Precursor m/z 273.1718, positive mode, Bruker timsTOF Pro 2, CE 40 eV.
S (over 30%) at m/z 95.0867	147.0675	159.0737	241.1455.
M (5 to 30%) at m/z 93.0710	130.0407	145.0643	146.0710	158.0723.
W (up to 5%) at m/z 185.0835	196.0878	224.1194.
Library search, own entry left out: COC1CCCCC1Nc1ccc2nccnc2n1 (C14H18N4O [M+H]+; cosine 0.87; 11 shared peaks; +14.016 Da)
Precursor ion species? [M+H]+
Formula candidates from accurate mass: C7H22ClFN8 (+1.9 ppm), C15H20N4O (+3.0 ppm), C14H24O5 (+7.9 ppm); 11 CHNOPSFCl formulas within 10 ppm
Determine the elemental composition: C15H20N4O
Give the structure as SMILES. COC1CCCCCC1Nc1ccc2nccnc2n1
